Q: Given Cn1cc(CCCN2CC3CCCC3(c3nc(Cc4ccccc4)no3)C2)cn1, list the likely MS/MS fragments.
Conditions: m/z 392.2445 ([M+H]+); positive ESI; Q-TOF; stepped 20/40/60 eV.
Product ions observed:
|Ion m/z|norm. int.|annotation|
|-----|-----|-----|
|79.054|31|C6H7+|
|81.070|98|C6H9+|
|91.054|144|C7H7+|
|95.061|445|C5H7N2+|
|109.065|26||
|109.076|29|C6H9N2+|
|110.096|21|C7H12N+|
|123.093|43|C7H11N2+|
|124.113|457|C8H14N+|
|152.108|74||
|232.182|38|C14H22N3+|
|260.176|108||
|392.245|999|C23H30N5O+|
CCS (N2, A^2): 191.1
